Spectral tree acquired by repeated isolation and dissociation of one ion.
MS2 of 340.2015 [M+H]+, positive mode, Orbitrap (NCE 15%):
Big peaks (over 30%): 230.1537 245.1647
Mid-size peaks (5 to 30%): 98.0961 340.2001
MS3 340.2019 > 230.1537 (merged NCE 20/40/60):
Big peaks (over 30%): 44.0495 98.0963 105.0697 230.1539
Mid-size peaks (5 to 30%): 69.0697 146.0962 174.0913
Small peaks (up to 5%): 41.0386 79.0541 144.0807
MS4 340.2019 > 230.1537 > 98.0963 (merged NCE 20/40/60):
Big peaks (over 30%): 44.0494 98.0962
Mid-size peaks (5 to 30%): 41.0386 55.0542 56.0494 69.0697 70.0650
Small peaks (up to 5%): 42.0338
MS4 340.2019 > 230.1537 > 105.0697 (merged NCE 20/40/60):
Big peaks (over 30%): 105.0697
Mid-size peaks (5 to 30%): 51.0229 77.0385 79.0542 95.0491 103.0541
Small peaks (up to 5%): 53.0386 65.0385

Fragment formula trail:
C20H26N3O2+ -(C5H6N2O)-> C15H20NO+ -(C9H8O)-> C6H12N+
C20H26N3O2+ -(C5H6N2O)-> C15H20NO+ -(C7H11NO)-> C8H9+
FORMULA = C20H25N3O2
SMILES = Cc1ccc(CC(=O)N2CCCC(COc3ncc(C)cn3)C2)cc1
